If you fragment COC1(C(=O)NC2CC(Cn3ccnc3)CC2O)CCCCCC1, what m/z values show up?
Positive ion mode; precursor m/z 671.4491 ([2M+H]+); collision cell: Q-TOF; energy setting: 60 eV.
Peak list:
tall [> 30 %]: m/z 336.228 [C18H30N3O3+]; 304.204 [C17H26N3O2+]
medium [5–30 %]: m/z 96.080 [C6H10N+]
short [≤ 5 %]: m/z 165.105; 218.154 [C14H20NO+]; 114.090 [C6H12NO+]
